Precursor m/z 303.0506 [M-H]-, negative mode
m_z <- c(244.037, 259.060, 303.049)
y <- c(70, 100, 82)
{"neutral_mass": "304.0583", "candidate_formulas": "C15H12O7 (-1.4 ppm), C11H17ClN4S2 (-1.4 ppm), C14H7F3N4O (+2.2 ppm); 33 CHNOPSFCl formulas within 5 ppm", "formula": "C15H12O7", "precursor_ion": "C15H11O7-", "fragments": "259.060 C14H11O5-; 244.037 C13H8O5-", "class": "Benzopyrans / 1-benzopyrans", "smiles": "COc1cc2oc3c(c(=O)c2c(C(=O)O)c1O)COC(C)=C3", "name": "8-hydroxy-7-methoxy-3-methyl-10-oxo-1H-pyrano[4,3-b]chromene-9-carboxylic acid", "instrument": "Orbitrap ID-X", "collision_energy": "NCE 20%"}
